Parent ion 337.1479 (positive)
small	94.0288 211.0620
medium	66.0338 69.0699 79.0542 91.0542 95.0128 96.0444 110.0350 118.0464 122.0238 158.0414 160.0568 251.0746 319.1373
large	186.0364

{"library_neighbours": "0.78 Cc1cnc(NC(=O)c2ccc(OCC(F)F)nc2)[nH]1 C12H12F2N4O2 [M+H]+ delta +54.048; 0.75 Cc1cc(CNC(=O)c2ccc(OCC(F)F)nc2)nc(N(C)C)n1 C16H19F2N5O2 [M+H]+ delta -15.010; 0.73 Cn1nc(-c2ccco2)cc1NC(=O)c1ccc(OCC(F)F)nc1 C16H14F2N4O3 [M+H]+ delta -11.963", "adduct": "[M+H]+", "formula": "C16H18F2N4O2", "name": "N-(5-cyclopentyl-1H-pyrazol-3-yl)-6-(2,2-difluoroethoxy)pyridine-3-carboxamide", "smiles": "O(CC(F)F)c1ccc(C(=O)Nc2cc(C3CCCC3)[nH]n2)cn1", "instrument": "Orbitrap ID-X", "collision_energy": "NCE 60"}
